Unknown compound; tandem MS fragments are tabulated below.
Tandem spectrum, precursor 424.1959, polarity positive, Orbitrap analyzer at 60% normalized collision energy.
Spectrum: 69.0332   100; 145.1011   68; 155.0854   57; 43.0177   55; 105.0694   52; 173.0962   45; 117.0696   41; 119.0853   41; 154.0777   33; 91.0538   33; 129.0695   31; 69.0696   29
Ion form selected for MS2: [M+NH4]+. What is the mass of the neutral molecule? 406.1628. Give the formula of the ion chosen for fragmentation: C21H30NO8+. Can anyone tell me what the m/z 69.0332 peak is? C4H5O+. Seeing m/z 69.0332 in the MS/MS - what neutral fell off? C17H25NO7. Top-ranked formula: C21H26O8. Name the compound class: Terpene lactones. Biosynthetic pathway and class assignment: Terpenoids / Sesquiterpenoids. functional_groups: ester; lactone; ketone; alcohol. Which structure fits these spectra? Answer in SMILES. C=C(C)C(=O)OC1C2C(=C)C(=O)OC2CC(C)C=CC(=O)C(C)(O)C1OC(C)=O. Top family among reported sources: Asteraceae.
